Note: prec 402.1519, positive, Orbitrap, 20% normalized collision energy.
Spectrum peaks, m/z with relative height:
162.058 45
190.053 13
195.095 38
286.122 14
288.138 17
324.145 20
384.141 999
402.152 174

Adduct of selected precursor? [M+H]+. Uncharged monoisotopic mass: 401.1443. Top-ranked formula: C17H27N3O4S2. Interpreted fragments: 384.141 C17H26N3O3S2+, 195.095 C10H15N2S+, 162.058 C6H12NO2S+. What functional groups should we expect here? amide, alcohol, tertiary amine, sulfonamide, piperidine, piperazine, thiophene. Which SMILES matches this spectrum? CS(=O)(=O)N1CCC(C(=O)N2CCN(CC(O)c3cccs3)CC2)CC1.
